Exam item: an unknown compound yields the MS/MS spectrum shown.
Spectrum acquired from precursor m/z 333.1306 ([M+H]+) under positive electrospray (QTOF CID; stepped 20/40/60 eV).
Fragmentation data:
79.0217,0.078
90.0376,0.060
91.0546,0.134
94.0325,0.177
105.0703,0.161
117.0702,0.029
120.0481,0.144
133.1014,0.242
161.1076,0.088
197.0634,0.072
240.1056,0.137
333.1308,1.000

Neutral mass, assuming [M+H]+: 333.1306 - 1.0073 = 332.1233 Da.
How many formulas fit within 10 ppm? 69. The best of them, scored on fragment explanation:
C12H18F2N6OS +0.7 ppm, 100%
C14H24N2O3S2 +1.5 ppm, 100%
C15H17FN6S +4.2 ppm, 70%
C8H25N6O2PS2 +4.6 ppm, 78%
Parsimony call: C14H24N2O3S2 (+1.5 ppm, RDBE 4) beats C12H18F2N6OS, which covers the fragments equally but needs more heteroatom kinds.
Assigned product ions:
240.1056 C12H18NO2S+, loss of C2H7NOS
197.0634 C10H13O2S+, loss of C4H12N2OS
133.1014 C10H13+, loss of C4H12N2O3S2
120.0481 C4H10NOS+, loss of C10H15NO2S
94.0325 C2H8NOS+, loss of C12H17NO2S
90.0376 C3H8NS+, loss of C11H17NO3S
Portions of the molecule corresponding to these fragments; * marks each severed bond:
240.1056 *CCNS(=O)(=O)c1ccc(C(C)(C)C)cc1
197.0634 *S(=O)(=O)c1ccc(C(C)(C)C)cc1
133.1014 *c1ccc(C(C)(C)C)cc1
120.0481 *CCN=S(C)(C)=O
Result: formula C14H24N2O3S2, SMILES CC(C)(C)c1ccc(S(=O)(=O)NCCN=S(C)(C)=O)cc1
